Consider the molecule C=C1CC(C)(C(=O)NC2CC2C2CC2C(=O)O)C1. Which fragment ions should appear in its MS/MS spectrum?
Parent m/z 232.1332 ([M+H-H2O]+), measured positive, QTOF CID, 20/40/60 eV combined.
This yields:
77.039 | 533 (C6H5+)
79.055 | 892 (C6H7+)
81.070 | 999 (C6H9+)
82.066 | 230 (C5H8N+)
91.055 | 234 (C7H7+)
107.049 | 234 (C7H7O+)
136.076 | 253 (C8H10NO+)
232.134 | 741 (C14H18NO2+)
